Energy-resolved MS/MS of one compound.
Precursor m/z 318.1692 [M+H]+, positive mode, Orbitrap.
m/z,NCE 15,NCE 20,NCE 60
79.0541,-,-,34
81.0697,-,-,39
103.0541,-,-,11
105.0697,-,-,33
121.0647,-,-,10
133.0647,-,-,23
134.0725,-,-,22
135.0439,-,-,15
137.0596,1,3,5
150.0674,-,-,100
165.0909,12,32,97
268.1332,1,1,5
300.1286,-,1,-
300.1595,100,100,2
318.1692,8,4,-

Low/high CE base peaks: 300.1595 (C18H22NO3+) / 150.0674 (C9H10O2+).
Annotate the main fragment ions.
300.1595 C18H22NO3+, 165.0909 C10H13O2+, 150.0674 C9H10O2+, 135.0439 C8H7O2+, 134.0725 C9H10O+, 133.0647 C9H9O+, 121.0647 C8H9O+, 105.0697 C8H9+
Best-fit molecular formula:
C18H23NO4
Structural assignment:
COc1ccc(CCN2C(=O)C3=C(CCCC3)C2O)cc1OC
